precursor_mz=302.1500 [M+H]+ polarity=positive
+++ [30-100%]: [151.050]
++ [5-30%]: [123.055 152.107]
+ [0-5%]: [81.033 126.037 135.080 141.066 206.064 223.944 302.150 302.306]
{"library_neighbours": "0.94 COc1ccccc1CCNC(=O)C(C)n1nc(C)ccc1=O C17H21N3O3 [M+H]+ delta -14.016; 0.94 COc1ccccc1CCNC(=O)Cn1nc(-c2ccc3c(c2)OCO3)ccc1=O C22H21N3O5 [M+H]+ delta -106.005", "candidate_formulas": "C16H19N3O3 (+0.3 ppm), C9H19N9OS (-2.0 ppm), C13H20FN3O4 (-3.5 ppm), C10H20N7O2P (+3.7 ppm); 14 CHNOPSFCl formulas within 5 ppm", "formula": "C16H19N3O3", "groups": "amide, methoxy, benzene ring", "smiles": "c1cc(C)nn(CC(=O)NCCc2ccc(OC)cc2)c1=O", "instrument": "Orbitrap ID-X", "collision_energy": "15% (normalized)"}
